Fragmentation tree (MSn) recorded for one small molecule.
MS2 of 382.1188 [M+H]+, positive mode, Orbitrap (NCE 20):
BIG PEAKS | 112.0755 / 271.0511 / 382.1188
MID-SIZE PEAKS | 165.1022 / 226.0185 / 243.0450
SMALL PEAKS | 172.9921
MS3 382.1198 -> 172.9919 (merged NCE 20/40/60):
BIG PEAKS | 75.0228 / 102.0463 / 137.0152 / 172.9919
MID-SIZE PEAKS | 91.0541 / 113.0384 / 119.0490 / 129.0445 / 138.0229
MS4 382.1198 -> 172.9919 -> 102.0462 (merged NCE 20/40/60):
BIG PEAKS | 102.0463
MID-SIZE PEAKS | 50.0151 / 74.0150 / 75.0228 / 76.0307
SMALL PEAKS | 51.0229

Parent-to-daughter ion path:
C17H22Cl2N5O+ -(C9H15N5O)-> C8H7Cl2+ -(Cl2H)-> C8H6+
FORMULA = C17H21Cl2N5O
SMILES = C(Cn1cc(CNC(=O)C2CCNCC2)nn1)c1cc(Cl)ccc1Cl
